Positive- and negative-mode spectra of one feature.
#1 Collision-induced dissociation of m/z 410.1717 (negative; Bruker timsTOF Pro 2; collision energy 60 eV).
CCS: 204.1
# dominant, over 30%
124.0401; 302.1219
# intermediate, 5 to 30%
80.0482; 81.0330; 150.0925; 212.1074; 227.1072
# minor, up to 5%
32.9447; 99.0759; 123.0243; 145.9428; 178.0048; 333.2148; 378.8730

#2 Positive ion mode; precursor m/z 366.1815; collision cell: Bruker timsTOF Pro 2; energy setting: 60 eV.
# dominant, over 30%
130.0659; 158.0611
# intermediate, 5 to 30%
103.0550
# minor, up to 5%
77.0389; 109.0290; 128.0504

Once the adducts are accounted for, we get 365.1735 from 410.1717 as [M+HCOO]-; 365.1742 from 366.1815 as [M+H]+.
formula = C21H23N3O3
fragments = from the [M+HCOO]- precursor, 212.1074 C14H14NO-, 150.0925 C9H12NO-, 124.0401 C6H6NO2-, 81.0330 C5H5O-
smiles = Cc1occc1C(=O)NC1CCN(C(=O)c2cn(C)c3ccccc23)CC1
